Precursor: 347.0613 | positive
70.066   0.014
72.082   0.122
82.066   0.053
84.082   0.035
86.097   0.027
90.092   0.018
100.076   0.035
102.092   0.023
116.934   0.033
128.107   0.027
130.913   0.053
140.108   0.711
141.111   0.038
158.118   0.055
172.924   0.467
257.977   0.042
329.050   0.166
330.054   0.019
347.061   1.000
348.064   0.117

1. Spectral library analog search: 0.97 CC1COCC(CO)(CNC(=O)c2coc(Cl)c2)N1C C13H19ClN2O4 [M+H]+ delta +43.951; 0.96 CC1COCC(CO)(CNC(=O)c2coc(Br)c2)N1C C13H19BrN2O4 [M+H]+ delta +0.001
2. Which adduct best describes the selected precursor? [M+H]+
3. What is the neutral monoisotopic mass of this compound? 346.0528
4. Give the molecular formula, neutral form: C13H19BrN2O4
5. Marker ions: 100.076 = methylene-morpholinium
6. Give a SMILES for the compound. CC1COCC(CO)(CNC(=O)c2ccoc2Br)N1C
7. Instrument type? Bruker timsTOF Pro 2
8. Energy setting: stepped 20/40/60 eV
9. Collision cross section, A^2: 166.8
